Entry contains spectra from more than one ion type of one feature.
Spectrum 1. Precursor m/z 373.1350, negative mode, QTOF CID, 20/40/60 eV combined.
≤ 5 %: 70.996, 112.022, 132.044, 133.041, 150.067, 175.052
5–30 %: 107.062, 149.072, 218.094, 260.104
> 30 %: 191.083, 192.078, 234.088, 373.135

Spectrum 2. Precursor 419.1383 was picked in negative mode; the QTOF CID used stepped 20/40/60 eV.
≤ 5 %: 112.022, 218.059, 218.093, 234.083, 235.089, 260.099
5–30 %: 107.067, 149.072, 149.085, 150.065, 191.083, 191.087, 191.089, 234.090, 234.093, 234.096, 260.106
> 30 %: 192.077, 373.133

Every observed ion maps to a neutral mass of 374.1423 from 373.1350 as [M-H]-; 374.1401 from 419.1383 as [M+HCOO]-.
1. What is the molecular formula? C18H22N4O3S
2. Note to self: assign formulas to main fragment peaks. from the [M-H]- precursor, 260.104 C13H14N3O3-, 234.088 C11H12N3O3-, 192.078 C9H10N3O2-, 191.083 C10H11N2O2-, 149.072 C8H9N2O-
3. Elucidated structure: CC(=O)Nc1cc(NC(C)=O)cc(C(=O)NC(C)c2sc(C)nc2C)c1
